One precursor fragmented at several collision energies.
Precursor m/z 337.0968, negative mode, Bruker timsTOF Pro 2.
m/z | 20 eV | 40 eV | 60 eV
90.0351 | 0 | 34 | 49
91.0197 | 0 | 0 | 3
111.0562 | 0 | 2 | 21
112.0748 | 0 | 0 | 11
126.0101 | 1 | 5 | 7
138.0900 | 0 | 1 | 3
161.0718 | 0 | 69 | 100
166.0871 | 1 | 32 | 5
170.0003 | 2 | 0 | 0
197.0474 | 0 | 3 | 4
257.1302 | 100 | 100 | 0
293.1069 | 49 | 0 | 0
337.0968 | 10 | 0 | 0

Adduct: [M-H]-
Fragments: 293.1069 C15H18ClN2O2-; 257.1302 C15H17N2O2-; 166.0871 C9H12NO2-; 112.0748 C6H10NO-; 111.0562 C5H7N2O-; 90.0351 C6H4N-
Formula: C16H19ClN2O4
Smiles: CC(NC(=O)C1CCCC1)C(=O)Nc1ccc(Cl)c(C(=O)O)c1
